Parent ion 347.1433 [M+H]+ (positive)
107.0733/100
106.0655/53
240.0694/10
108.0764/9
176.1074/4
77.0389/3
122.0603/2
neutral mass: 346.1351
candidate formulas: C18H22N2O3S (+2.6 ppm), C16H24FO5P (+4.3 ppm), C13H29Cl2N2O2P (+4.8 ppm), C12H27O9P (-9.4 ppm), C15H24Cl2N4O (+9.6 ppm); 79 CHNOPSFCl formulas within 10 ppm
formula: C18H22N2O3S
diagnostic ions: 77.0389 = phenyl
groups: amide; aniline nitrogen; sulfonamide; benzene ring
smiles: CN(c1ccccc1)S(=O)(=O)c1ccc(NC(=O)C(C)(C)C)cc1
instrument: Bruker timsTOF Pro 2
collision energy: 20/40/60 eV combined
ccs: 183.9
